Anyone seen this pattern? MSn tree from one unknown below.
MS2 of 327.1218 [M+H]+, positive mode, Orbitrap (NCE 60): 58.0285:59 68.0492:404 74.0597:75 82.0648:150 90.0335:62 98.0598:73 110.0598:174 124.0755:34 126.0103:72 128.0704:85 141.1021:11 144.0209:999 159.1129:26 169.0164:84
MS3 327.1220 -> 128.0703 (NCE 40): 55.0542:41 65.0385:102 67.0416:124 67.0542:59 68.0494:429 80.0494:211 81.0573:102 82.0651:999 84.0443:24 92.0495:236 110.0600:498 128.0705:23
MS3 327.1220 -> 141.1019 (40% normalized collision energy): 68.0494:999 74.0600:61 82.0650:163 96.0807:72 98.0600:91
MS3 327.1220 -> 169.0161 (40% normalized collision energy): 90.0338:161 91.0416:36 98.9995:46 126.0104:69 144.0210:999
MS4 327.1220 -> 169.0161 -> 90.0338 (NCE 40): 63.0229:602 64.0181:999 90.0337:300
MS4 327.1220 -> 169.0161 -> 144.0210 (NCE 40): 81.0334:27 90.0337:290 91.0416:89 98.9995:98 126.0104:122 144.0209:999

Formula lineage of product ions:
C14H20ClN4O3+ -(C8H10ClN3O)-> C6H10NO2+
C14H20ClN4O3+ -(C7H7ClN2O2)-> C7H13N2O+
C14H20ClN4O3+ -(C7H14N2O2)-> C7H6ClN2O+ -(CH2ClNO)-> C6H4N+
1. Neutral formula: C14H19ClN4O3
2. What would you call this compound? rac-(3R,4S)-N-[(3-chloropyridin-2-yl)methyl]-3-hydroxy-4-[(methylcarbamoyl)methyl]pyrrolidine-1-carboxamide
3. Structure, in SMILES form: CNC(=O)CC1CN(C(=O)NCc2ncccc2Cl)CC1O
